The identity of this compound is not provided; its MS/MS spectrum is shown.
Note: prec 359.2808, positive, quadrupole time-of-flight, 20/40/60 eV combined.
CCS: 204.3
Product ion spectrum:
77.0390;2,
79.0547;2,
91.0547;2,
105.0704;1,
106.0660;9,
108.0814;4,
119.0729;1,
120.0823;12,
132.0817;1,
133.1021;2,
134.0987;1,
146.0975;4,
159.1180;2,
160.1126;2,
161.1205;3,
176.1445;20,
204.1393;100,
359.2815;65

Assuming [M+H]+, subtracting the adduct gives 359.2808 - 1.0073 = 358.2735 Da for the neutral.
Candidates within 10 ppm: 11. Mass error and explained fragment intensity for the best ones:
C21H34N4O +0.7 ppm, 100%
C11H32F2N10O +1.8 ppm, 20%
C18H35FN4O2 -2.5 ppm, 15%
C20H38O5 +4.5 ppm, 59%
C14H31FN10 +5.0 ppm, 95%
The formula C21H34N4O best accounts for the observed fragments, at +0.7 ppm and RDBE 7.
Fragment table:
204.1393 C13H18NO+, loss of C8H17N3
176.1445 C12H18N+, loss of C9H17N3O
120.0823 C8H10N+, loss of C13H25N3O
108.0814 C7H10N+, loss of C14H25N3O
106.0660 C7H8N+, loss of C14H27N3O
Annotation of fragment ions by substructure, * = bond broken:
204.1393 *C(=O)c1cccc(NCC(C)(C)C)c1C
176.1445 *c1cccc(NCC(C)(C)C)c1C
120.0823 *CNc1cccc(*)c1C
108.0814 *Nc1cccc(*)c1C
We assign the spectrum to N-(2,2-dimethylpropyl)-2-methyl-3-[4-(pyrrolidin-3-yl)piperazine-1-carbonyl]aniline, formula C21H34N4O, SMILES Cc1c(NCC(C)(C)C)cccc1C(=O)N1CCN(C2CCNC2)CC1.
